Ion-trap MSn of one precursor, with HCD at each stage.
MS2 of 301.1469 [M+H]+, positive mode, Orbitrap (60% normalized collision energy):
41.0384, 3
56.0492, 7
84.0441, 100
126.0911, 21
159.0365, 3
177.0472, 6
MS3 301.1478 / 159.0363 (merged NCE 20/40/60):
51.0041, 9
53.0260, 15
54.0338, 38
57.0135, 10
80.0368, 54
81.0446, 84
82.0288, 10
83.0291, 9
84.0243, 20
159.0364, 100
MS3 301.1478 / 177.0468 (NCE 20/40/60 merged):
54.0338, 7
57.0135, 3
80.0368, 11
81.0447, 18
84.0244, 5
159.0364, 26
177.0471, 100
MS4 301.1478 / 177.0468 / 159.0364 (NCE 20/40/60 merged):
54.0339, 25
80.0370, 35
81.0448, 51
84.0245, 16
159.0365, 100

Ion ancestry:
C13H19F2N4O2+, minus C7H14N2O gives C6H5F2N2O+
Elemental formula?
C13H18F2N4O2
Output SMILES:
CC(C)N1CC(NC(=O)c2cc(C(F)F)n(C)n2)CC1=O
Proposed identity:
5-(difluoromethyl)-1-methyl-N-[5-oxo-1-(propan-2-yl)pyrrolidin-3-yl]-1H-pyrazole-3-carboxamide
